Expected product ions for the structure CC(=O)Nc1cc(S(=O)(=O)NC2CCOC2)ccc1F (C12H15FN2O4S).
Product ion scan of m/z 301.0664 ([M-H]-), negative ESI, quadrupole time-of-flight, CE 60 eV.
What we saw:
[109.0337, 100]  [131.0375, 79]  [132.0473, 24]  [245.0450, 3]
